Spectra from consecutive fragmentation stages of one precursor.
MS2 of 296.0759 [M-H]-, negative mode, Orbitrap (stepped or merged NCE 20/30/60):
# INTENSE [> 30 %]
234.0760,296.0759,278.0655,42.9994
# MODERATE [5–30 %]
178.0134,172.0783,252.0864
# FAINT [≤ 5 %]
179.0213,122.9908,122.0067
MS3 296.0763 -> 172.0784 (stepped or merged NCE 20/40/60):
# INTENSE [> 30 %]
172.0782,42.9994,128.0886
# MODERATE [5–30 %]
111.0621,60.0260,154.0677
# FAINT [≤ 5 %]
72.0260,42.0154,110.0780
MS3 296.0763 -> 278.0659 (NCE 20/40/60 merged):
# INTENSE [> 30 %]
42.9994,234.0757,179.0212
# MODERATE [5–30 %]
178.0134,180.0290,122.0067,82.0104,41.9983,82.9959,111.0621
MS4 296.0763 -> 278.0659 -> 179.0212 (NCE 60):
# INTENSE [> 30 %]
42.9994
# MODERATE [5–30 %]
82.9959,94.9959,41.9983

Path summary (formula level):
C12H15BNO5S- -(C6H4OS)-> C6H11BNO4-
C12H15BNO5S- -(H2O)-> C12H13BNO4S- -(C5H7O2)-> C7H6BNO2S-
1. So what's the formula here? C12H16BNO5S
2. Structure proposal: O=C(O)CC1CCC(NC(=O)Cc2cccs2)B(O)O1
3. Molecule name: Vaborbactam
